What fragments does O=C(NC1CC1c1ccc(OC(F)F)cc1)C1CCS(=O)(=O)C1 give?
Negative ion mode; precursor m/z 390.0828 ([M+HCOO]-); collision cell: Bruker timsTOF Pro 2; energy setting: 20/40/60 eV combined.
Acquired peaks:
63.965   2
64.972   2
90.986   9 C2H3O2S-
224.053   2
224.058   3
262.103   2 C15H14F2NO-
278.100   4 C15H14F2NO2-
280.115   30 C15H16F2NO2-
281.114   3
344.078   100 C15H16F2NO4S-
